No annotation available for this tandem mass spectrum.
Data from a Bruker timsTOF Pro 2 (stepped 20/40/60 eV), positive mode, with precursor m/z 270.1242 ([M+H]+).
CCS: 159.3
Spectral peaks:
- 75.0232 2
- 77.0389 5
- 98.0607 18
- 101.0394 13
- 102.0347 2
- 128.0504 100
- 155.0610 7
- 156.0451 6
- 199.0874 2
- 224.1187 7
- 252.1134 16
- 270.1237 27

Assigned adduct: [M+H]+. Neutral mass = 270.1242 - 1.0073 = 269.1169 Da.
10 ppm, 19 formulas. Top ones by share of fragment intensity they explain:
C15H15N3O2 +1.8 ppm, 100%
C7H19N5O4S +4.3 ppm, 88%
C8H12FN9O +7.6 ppm, 96%
In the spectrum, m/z 224.1187 is attributed to C14H14N3+ from C15H15N3O2, which C8H12FN9O cannot reproduce.
We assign C15H15N3O2, which fits the MS/MS peaks best (+1.8 ppm; RDBE = 10).
Subformula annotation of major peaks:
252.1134 C15H14N3O+, loss of water (H2O)
224.1187 C14H14N3+, loss of CH2O2
156.0451 C10H6NO+, loss of C5H10N2O
155.0610 C10H7N2+, loss of C5H9NO2
128.0504 C9H6N+, loss of C6H10N2O2
98.0607 C5H8NO+, loss of C10H8N2O
77.0389 C6H5+, loss of C9H11N3O2; phenyl
Identified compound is N-(1-methyl-2-oxopyrrolidin-3-yl)isoquinoline-1-carboxamide; C15H15N3O2; CN1CCC(NC(=O)c2nccc3ccccc23)C1=O
